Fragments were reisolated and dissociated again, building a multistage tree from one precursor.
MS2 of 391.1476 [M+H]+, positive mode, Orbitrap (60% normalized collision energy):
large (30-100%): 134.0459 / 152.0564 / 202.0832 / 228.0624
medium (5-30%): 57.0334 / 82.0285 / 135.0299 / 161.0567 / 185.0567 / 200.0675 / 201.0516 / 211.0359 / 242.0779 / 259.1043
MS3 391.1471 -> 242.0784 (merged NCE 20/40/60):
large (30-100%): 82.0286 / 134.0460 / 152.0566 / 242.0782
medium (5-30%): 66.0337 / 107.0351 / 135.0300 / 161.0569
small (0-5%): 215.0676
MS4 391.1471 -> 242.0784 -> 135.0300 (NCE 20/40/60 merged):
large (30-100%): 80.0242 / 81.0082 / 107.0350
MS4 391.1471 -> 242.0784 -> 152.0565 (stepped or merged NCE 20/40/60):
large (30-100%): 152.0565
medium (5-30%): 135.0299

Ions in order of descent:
C15H19N8O5+ -(C5H11NO4)-> C10H8N7O+
FORMULA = C15H18N8O5
CLASS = Purine nucleosides
SMILES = CNC(=O)c1cnn(-c2nc(N)c3ncn(C4OC(CO)C(O)C4O)c3n2)c1
NAME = Regadenoson
